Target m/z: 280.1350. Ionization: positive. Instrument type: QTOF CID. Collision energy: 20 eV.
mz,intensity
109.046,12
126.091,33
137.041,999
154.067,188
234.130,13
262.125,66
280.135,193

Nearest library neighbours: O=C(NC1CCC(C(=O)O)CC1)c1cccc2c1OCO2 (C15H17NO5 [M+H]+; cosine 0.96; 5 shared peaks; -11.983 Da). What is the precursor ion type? [M+H]+. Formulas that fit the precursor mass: C8H18FN7OS (-0.1 ppm), C15H18FNO3 (+2.3 ppm), C13H20F3NS (+3.1 ppm), C11H17N7S (+4.0 ppm), C15H21NO2S (-5.6 ppm); 18 CHNOPSFCl formulas within 10 ppm. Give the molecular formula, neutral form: C15H18FNO3. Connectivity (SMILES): Cc1ccc(F)c(C(=O)NC2CCC(C(=O)O)CC2)c1.
